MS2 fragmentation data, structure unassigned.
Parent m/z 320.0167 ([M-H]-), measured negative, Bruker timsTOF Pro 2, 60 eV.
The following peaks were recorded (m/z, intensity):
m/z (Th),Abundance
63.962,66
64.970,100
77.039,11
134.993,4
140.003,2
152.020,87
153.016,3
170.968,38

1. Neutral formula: C12H13ClFNO4S
2. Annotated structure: Cc1c(Cl)cc(C(=O)O)cc1S(=O)(=O)N1CCC(F)C1
